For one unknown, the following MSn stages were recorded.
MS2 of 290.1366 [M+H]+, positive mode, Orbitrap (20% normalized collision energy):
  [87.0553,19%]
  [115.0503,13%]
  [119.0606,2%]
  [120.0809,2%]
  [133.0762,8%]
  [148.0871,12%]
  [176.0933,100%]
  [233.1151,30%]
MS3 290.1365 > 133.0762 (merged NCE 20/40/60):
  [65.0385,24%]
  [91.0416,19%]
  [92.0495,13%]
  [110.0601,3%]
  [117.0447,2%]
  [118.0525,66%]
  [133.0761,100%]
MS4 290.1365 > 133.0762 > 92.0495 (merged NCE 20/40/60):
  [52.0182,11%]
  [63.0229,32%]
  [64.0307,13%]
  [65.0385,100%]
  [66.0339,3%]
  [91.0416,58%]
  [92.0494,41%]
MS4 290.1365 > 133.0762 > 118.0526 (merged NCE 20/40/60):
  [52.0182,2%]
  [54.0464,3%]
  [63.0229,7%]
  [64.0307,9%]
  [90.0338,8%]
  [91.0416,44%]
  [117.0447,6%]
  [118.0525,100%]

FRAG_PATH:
C12H16N7O2+ -(C4H7N5O2)-> C8H9N2+ -(C2H3N)-> C6H6N+
C12H16N7O2+ -(C4H7N5O2)-> C8H9N2+ -(CH3)-> C7H6N2+
formula: C12H15N7O2
smiles: Cn1nnnc1-c1cccc(NC(=O)CNC(=O)CN)c1
name: 2-amino-N-({[3-(1-methyl-1H-1,2,3,4-tetrazol-5-yl)phenyl]carbamoyl}methyl)acetamide
